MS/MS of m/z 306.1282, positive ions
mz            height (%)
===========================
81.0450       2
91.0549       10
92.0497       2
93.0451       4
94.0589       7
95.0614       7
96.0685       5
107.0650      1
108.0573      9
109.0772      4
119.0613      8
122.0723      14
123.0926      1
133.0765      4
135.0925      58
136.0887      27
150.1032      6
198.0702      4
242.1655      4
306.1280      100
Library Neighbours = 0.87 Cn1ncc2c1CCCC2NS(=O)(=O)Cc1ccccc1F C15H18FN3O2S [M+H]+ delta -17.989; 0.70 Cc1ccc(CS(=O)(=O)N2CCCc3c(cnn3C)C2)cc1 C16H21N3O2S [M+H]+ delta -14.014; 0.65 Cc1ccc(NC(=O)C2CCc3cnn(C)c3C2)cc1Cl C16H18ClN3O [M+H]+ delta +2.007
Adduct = [M+H]+
Formula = C15H19N3O2S
Precursor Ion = C15H20N3O2S+
Fragments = 150.1032 C8H12N3+; 135.0925 C8H11N2+; 122.0723 C6H8N3+; 119.0613 C7H7N2+; 109.0772 C6H9N2+; 96.0685 C5H8N2+; 95.0614 C5H7N2+; 91.0549 C7H7+
Diagnostic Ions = 91.0549 = benzyl/tropylium
Smiles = Cn1cc2c(n1)CCCC2NS(=O)(=O)Cc1ccccc1
Instrument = Bruker timsTOF Pro 2
Collision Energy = stepped 20/40/60 eV
Ccs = 170.9
